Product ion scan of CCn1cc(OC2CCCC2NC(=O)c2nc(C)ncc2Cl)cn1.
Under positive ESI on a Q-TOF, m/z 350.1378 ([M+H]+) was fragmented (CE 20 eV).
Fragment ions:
Mass       intensity
113.0714   222
127.0062   33
155.0010   27
172.0275   179
179.1184   70
210.0796   999
220.0639   101
238.0745   540
332.1282   41
350.1382   991
